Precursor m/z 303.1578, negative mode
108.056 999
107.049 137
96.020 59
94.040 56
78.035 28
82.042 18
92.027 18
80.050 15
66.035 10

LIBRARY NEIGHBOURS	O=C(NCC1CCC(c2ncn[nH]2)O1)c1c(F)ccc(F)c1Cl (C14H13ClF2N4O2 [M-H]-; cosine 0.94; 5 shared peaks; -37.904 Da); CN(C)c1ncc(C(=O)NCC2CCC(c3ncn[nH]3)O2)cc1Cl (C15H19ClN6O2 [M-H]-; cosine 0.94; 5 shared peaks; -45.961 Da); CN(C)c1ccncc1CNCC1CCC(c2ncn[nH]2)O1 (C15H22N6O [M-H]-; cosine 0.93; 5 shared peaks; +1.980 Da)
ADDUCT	[M-H]-
CANDIDATE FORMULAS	C14H20N6O2 (+1.0 ppm), C11H24ClF3N4 (+3.0 ppm), C19H22F2O (+4.0 ppm), C22H21F (+7.7 ppm), C12H19F3N6 (+9.0 ppm); 23 CHNOPSFCl formulas within 10 ppm
FORMULA	C14H20N6O2
PRECURSOR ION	C14H19N6O2-
FRAGMENTS	108.056 C5H6N3-, 96.020 C3H2N3O-, 94.040 C4H4N3-
SMILES	CCc1nn(C)cc1C(=O)NCC1CCC(c2ncn[nH]2)O1
INSTRUMENT	Bruker timsTOF Pro 2
COLLISION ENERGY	60 eV
CCS	173.3
